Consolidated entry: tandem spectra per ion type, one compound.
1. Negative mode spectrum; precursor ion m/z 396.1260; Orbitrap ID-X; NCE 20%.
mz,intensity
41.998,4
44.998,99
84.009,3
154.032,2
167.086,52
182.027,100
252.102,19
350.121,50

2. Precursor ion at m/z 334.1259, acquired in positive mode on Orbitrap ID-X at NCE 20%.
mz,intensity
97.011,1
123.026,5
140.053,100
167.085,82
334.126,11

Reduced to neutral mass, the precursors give 351.1278 from 396.1260 as [M+HCOO]-; 351.1292 from 334.1259 as [M+H-H2O]+.
FORMULA	C21H21NO2S
FRAGMENTS	from the [M+H-H2O]+ precursor, 167.085 C13H11+, 140.053 C7H10NS+, 123.026 C7H7S+
SMILES	Cc1ccsc1C(O)CNC(=O)C(c1ccccc1)c1ccccc1
